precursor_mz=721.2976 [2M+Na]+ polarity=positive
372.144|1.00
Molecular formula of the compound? C19H19N5O2
Which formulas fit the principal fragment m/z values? 372.144 C19H19N5NaO2+
Instrument: Bruker timsTOF Pro 2
Energy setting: 20 eV
Collision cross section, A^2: 274.3
